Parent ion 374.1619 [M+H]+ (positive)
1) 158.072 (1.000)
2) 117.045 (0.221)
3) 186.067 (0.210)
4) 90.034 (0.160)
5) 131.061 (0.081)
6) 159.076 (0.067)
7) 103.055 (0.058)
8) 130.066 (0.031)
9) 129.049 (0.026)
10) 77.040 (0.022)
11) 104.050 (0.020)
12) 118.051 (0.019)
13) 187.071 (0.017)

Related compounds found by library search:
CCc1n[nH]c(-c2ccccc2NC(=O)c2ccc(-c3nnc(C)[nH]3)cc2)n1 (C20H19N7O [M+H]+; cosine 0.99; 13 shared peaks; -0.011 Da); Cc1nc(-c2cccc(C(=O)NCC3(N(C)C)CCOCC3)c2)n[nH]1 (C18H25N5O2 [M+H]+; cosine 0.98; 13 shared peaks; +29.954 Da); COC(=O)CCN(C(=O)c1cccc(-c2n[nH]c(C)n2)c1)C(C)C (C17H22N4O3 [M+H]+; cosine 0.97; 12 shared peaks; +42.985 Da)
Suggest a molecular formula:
C21H19N5O2
Major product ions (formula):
186.067 C10H8N3O+; 158.072 C9H8N3+; 131.061 C8H7N2+; 103.055 C8H7+; 90.034 C6H4N+
Structure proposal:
C1CN(C(=O)c2ccc(-c3nnc(C)[nH]3)cc2)CC12C(=O)Nc1ccccc12
Proposed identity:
1'-[4-(5-methyl-4H-1,2,4-triazol-3-yl)benzoyl]-1,2-dihydrospiro[indole-3,3'-pyrrolidin]-2-one
Instrument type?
Bruker timsTOF Pro 2
Collision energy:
60 eV
Collision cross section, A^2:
195.2
